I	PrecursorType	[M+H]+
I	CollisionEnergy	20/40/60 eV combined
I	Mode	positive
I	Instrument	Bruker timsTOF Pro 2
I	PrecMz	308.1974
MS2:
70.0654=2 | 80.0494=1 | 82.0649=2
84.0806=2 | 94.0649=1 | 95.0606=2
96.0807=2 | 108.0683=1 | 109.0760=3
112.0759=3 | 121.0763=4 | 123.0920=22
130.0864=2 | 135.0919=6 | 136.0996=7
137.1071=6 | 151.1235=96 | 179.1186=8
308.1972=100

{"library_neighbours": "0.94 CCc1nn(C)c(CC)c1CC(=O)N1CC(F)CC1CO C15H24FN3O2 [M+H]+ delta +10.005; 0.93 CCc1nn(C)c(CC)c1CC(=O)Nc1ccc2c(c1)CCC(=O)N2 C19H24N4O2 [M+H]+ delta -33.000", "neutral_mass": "307.1896", "formula": "C16H25N3O3", "fragments": "179.1186 C10H15N2O+; 151.1235 C9H15N2+; 137.1071 C8H13N2+; 136.0996 C8H12N2+; 123.0920 C7H11N2+", "diagnostic_ions": "70.0654 = pyrrolinium (proline/pyrrolidine immonium)", "groups": "carboxylic acid, amide, pyrrolidine, pyrazole", "smiles": "CCc1nn(C)c(CC)c1CC(=O)N1CC(C)C(C(=O)O)C1", "name": "rac-(3R,4R)-1-[2-(3,5-diethyl-1-methyl-1H-pyrazol-4-yl)acetyl]-4-methylpyrrolidine-3-carboxylic acid"}
